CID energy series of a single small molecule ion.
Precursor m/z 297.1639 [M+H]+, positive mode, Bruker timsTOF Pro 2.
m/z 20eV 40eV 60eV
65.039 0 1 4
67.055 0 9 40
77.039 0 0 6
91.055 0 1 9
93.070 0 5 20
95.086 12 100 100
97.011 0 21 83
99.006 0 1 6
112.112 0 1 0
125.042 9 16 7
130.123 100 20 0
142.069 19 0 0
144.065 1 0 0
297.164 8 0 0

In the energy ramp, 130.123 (C7H16NO+) starts as the base peak and 95.086 (C7H11+) ends as it.
{"fragments": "142.069 C7H12NS+, 130.123 C7H16NO+, 125.042 C7H9S+, 97.011 C5H5S+, 95.086 C7H11+, 93.070 C7H9+, 67.055 C5H7+", "formula": "C15H24N2O2S", "name": "1-[2-(hydroxymethyl)cyclohexyl]-3-[1-(thiophen-3-yl)propan-2-yl]urea", "smiles": "CC(Cc1ccsc1)NC(=O)NC1CCCCC1CO"}
